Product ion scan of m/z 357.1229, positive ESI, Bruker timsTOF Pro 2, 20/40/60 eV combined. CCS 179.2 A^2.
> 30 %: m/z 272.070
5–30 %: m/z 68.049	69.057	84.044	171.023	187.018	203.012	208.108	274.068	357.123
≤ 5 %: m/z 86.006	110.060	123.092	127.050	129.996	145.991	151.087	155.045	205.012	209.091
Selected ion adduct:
[M+H]+
Monoisotopic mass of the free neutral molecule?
356.1154
Precursor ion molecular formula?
C14H21N4O5S+
m/z 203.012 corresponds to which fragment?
C6H7N2O4S+
Elemental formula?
C14H20N4O5S
Number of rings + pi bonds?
7
What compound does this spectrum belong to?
N-cyclopropyl-1-[(1,3-dimethyl-2,4-dioxo-1,2,3,4-tetrahydropyrimidin-5-yl)sulfonyl]pyrrolidine-2-carboxamide
Assigned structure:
Cn1cc(S(=O)(=O)N2CCCC2C(=O)NC2CC2)c(=O)n(C)c1=O
